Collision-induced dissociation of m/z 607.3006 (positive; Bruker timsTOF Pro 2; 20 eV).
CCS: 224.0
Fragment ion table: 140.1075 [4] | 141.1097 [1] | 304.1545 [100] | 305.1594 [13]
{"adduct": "[2M+H]+", "formula": "C17H21NO4", "smiles": "O=C(O)CCC1CCCCN1C(=O)C1COc2ccccc21"}
